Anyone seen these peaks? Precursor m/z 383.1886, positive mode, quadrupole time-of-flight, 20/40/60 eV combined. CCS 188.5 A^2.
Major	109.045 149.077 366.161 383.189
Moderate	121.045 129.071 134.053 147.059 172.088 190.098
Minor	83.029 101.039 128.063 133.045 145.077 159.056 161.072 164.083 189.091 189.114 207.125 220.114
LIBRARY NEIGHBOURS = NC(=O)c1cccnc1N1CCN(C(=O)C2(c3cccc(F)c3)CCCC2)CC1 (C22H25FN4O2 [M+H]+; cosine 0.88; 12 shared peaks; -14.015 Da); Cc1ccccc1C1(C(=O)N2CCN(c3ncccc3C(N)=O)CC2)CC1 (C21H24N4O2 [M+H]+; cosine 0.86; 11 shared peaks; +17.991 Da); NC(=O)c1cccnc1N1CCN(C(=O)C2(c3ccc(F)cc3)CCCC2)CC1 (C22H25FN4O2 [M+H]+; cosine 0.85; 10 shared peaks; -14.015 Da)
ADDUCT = [M+H]+
CANDIDATE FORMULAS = C21H23FN4O2 (+2.1 ppm), C14H28FN4O5P (+8.3 ppm), C26H23FN2 (-8.4 ppm); 76 CHNOPSFCl formulas within 10 ppm
FORMULA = C21H23FN4O2
PRECURSOR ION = C21H24FN4O2+
FRAGMENTS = 366.161 C21H21FN3O2+; 149.077 C10H10F+; 147.059 C10H8F+; 121.045 C8H6F+; 109.045 C7H6F+
DIAGNOSTIC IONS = 109.045 = fluorobenzyl
SMILES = NC(=O)c1cccnc1N1CCN(C(=O)C2(c3cccc(F)c3)CCC2)CC1
